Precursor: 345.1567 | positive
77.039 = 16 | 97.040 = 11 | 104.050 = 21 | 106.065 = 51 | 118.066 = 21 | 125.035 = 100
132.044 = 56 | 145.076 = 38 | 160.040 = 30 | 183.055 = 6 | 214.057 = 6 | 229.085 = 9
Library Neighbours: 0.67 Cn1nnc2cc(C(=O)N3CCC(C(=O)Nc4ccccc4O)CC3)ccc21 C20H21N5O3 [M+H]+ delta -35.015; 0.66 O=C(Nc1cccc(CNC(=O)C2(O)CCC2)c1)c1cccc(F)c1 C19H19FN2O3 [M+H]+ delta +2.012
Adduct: [M+H]+
Candidate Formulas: C17H20N4O4 (+2.8 ppm), C17H28O3S2 (+4.2 ppm), C16H24O8 (+6.7 ppm), C11H29N4O2PS2 (+7.2 ppm); 62 CHNOPSFCl formulas within 10 ppm
Formula: C17H20N4O4
Fragments: 132.044 C8H6NO+; 125.035 C5H5N2O2+; 106.065 C7H8N+
Smiles: Cc1ccc(NC(=O)c2c[nH]c(=O)n2C)cc1C(=O)N1CCOCC1
Instrument: Bruker timsTOF Pro 2
Collision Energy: 60 eV
Ccs: 180.9
